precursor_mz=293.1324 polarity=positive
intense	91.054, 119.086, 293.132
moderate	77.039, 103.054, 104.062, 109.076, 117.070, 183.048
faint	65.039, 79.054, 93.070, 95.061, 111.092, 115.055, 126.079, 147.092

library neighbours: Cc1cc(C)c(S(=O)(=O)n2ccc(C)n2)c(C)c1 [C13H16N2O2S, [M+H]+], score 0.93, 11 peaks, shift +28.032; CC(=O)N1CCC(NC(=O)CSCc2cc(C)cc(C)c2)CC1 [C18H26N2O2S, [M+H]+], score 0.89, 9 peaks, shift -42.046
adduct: [M+H]+
formula: C15H20N2O2S
groups: benzene ring; imidazole
smiles: CCc1nc(C)cn1S(=O)(=O)c1ccc(C)c(C)c1C
instrument: Bruker timsTOF Pro 2
collision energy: stepped 20/40/60 eV
ccs: 165.6
